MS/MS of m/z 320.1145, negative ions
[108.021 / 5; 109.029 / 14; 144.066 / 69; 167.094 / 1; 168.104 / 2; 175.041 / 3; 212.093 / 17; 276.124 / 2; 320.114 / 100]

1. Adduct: [M-H]-
2. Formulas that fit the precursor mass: C16H19NO6 (+1.7 ppm), C9H17ClFN9O (-3.4 ppm), C11H20ClF4N3O (-4.1 ppm), C8H22F2N5O2PS (+5.6 ppm), C9H16FN7O5 (+6.5 ppm); 45 CHNOPSFCl formulas within 10 ppm
3. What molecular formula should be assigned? C16H19NO6
4. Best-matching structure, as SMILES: CC1Oc2ccccc2OC1C(=O)NC1(C(=O)O)CCOCC1
5. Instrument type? Bruker timsTOF Pro 2
6. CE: 20 eV
7. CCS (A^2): 177.8
